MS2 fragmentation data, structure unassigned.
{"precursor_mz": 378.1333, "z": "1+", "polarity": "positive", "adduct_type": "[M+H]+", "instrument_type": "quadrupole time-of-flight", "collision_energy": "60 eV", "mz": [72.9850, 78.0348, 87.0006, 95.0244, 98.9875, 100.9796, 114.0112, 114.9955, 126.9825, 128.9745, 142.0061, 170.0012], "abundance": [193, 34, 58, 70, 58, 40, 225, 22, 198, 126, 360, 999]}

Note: [M+H]+ assumed; M = 378.1333 - 1.0073 = 377.1260 Da.
formula_candidates=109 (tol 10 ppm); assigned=C17H20ClN5O3; error=+1.5 ppm; rdbe=10
Assigned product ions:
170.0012 C7H5ClNO2+, loss of C10H16N4O
142.0061 C6H5ClNO+, loss of C11H16N4O2
114.0112 C5H5ClN+, loss of C12H16N4O3
98.9875 C4H2ClN+, loss of C13H19N4O3
95.0244 C4H3N2O+, loss of C13H18ClN3O2
78.0348 C5H4N+, loss of C12H17ClN4O3
Fragment-to-structure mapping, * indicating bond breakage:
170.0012 *C(=O)c1cnc(OC)c(Cl)c1
142.0061 *c1cnc(OC)c(Cl)c1
114.0112 *c1cnc(*)c(Cl)c1
95.0244 *C(=O)c1ccn(*)n1
Conclusion: 1-[1-(5-chloro-6-methoxypyridine-3-carbonyl)piperidin-3-yl]-N-methyl-1H-pyrazole-3-carboxamide, C17H20ClN5O3, C1CCC(n2ccc(C(=O)NC)n2)CN1C(=O)c1cnc(OC)c(Cl)c1.
